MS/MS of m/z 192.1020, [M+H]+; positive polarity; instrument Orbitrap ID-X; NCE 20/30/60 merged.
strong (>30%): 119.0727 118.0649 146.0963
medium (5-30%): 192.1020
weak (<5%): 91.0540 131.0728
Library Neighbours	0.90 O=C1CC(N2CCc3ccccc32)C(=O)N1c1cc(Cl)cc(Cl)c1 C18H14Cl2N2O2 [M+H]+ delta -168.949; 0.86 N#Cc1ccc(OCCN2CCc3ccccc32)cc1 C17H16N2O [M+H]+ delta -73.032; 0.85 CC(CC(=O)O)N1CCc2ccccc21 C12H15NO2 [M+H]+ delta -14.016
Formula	C11H13NO2
Precursor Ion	C11H14NO2+
Fragments	146.0963 C10H12N+, 119.0727 C8H9N+, 118.0649 C8H8N+
Diagnostic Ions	91.0540 = benzyl/tropylium
Smiles	CC(C(=O)O)N1CCc2ccccc21
